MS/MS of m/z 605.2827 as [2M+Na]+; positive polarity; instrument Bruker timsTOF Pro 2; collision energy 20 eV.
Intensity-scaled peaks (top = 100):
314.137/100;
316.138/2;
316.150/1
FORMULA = C16H21NO4
FRAGMENTS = 314.137 C16H21NNaO4+
